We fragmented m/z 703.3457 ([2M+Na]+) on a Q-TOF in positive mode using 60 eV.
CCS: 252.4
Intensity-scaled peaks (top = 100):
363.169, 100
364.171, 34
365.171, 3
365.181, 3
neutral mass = 340.1787
formula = C20H24N2O3
fragments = 363.169 C20H24N2NaO3+
